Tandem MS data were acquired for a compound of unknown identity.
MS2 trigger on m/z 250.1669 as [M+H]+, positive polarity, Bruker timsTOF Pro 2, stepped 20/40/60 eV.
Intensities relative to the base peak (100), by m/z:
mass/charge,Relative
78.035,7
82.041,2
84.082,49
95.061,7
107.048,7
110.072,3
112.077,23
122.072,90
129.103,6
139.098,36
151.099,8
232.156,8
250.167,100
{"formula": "C12H19N5O", "smiles": "CN(C)CC1CCN(c2ccc(C(N)=O)nn2)C1"}
